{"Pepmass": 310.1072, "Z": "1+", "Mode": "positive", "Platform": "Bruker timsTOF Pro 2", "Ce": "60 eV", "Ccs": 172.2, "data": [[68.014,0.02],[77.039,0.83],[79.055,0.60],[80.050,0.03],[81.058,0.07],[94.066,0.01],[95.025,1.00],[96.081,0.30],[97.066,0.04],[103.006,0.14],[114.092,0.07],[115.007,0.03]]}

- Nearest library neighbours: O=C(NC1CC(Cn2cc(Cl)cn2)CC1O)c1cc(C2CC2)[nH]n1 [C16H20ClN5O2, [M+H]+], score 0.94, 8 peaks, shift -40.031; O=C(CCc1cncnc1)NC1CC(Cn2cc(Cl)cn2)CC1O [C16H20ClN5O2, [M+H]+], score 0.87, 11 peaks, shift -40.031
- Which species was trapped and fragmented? [M+H]+
- What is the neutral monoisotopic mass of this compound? 309.0993
- Candidate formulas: C8H13F2N7O4 (+0.7 ppm), C13H16ClN5O2 (+2.2 ppm), C12H24NO2PS2 (+4.3 ppm), C8H18F3N3O4S (+9.4 ppm); 47 CHNOPSFCl formulas within 10 ppm
- What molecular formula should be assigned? C13H16ClN5O2
- Canonical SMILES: C1C(Cn2cc(Cl)cn2)CC(O)C1NC(=O)c1cn[nH]c1
